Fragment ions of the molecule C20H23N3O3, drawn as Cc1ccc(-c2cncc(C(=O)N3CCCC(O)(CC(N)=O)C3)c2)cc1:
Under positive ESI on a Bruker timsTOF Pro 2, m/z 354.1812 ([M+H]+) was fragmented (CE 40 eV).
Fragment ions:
96.0816,6
141.0707,4
167.0735,10
168.0816,100
196.0764,96
198.0884,4
295.1438,5
Collision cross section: 189.5
